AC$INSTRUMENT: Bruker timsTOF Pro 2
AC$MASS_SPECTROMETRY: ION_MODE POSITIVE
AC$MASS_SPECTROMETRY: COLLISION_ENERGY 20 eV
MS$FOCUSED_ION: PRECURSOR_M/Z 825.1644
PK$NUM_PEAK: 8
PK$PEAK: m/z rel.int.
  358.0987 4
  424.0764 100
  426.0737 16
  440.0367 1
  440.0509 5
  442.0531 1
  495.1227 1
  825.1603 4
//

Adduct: [2M+Na]+
Formula: C19H19N3O3S2
Groups: amide, aniline nitrogen, sulfonamide, benzene ring, thiazole
Smiles: Cc1nc(Cc2ccccc2)sc1C(=O)Nc1cccc(NS(C)(=O)=O)c1
